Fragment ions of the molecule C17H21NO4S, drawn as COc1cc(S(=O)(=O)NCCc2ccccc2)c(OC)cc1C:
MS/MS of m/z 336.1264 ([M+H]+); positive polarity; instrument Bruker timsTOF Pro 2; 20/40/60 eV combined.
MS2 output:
[77.0390, 23] C6H5+, [79.0546, 12] C6H7+, [91.0550, 51] C7H7+, [93.0704, 4] C7H9+, [103.0549, 10] C8H7+, [105.0342, 4] C7H5O+, [105.0707, 100] C8H9+, [106.0419, 6] C7H6O+, [108.0578, 9] C7H8O+, [121.0657, 15] C8H9O+, [123.0812, 27] C8H11O+, [124.0527, 5], [139.0761, 15] C8H11O2+, [151.0763, 28] C9H11O2+, [167.0708, 14], [215.0379, 18] C9H11O4S+
CCS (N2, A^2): 175.6
